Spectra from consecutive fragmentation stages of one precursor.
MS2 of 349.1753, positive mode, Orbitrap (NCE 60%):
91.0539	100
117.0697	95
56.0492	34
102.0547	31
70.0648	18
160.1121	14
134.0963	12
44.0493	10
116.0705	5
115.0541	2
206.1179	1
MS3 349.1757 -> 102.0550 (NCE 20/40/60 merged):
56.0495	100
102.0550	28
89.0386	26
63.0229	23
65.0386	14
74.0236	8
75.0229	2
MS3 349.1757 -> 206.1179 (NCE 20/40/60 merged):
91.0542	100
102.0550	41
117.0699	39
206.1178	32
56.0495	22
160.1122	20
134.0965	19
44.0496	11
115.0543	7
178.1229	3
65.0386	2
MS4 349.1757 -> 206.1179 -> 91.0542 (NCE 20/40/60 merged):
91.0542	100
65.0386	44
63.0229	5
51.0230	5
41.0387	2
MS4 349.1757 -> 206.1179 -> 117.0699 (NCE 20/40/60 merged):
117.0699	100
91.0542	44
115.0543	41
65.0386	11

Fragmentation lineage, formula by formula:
C18H25N2O5+ -(C14H17NO3)-> C4H8NO2+
C18H25N2O5+ -(C6H9NO3)-> C12H16NO2+ -(C5H9NO2)-> C7H7+
C18H25N2O5+ -(C6H9NO3)-> C12H16NO2+ -(C3H7NO2)-> C9H9+
Determine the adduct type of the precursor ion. [M+H]+. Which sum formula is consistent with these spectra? C18H24N2O5. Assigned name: Enalaprilat. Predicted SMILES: CC(NC(CCc1ccccc1)C(=O)O)C(=O)N1CCCC1C(=O)O.
